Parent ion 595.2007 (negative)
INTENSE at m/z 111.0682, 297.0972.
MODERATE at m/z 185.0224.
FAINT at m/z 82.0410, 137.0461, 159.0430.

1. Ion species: [2M-H]-
2. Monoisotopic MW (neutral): 298.1041
3. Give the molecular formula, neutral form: C13H13F3N4O
4. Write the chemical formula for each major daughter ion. 297.0972 C13H12F3N4O-
5. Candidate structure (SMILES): Cc1nc(CNC(=O)Cc2cccc(C(F)(F)F)c2)n[nH]1
6. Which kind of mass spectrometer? Bruker timsTOF Pro 2
7. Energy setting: stepped 20/40/60 eV
8. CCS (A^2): 223.7
